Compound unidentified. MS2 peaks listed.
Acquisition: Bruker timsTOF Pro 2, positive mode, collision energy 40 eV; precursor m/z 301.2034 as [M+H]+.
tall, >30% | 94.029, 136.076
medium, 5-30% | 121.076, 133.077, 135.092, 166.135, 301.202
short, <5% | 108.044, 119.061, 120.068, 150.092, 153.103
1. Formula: C17H24N4O
2. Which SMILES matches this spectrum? CC(C)n1cccc1C(=O)N(C)CC1CCc2nccn2C1
